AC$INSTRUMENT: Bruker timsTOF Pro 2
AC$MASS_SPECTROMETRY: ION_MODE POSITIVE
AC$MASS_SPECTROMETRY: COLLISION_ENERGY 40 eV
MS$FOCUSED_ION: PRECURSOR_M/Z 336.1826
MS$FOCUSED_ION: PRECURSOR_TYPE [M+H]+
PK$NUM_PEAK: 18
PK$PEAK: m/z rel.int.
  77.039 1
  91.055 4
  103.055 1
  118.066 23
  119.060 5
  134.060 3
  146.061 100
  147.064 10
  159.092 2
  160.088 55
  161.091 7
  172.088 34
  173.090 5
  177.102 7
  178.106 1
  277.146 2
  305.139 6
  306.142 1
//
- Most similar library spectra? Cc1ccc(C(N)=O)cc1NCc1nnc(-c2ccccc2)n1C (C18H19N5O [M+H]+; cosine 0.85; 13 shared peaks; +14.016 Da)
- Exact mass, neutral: 335.1746
- Formulas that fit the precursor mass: C19H21N5O (+2.1 ppm), C17H26N3O2P (-2.8 ppm), C15H27ClFN3O2 (-6.7 ppm), C16H27F2NO2S (+6.8 ppm), C12H26N5O4P (+9.2 ppm); 26 CHNOPSFCl formulas within 10 ppm
- Predicted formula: C19H21N5O
- Structure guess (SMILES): CNC(=O)c1cc(C)ccc1NCc1nnc(-c2ccccc2)n1C
